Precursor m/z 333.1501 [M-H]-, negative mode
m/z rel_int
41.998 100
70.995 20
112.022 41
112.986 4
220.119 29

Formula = C15H22N6OS
Fragments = 220.119 C10H14N5O-; 112.022 C5H6NS-; 41.998 CNO-
Smiles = n1c(C)sc(C(=O)NCCNc2cc(NCC)nc(C)n2)c1C
Instrument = Orbitrap ID-X
Collision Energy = NCE 30%
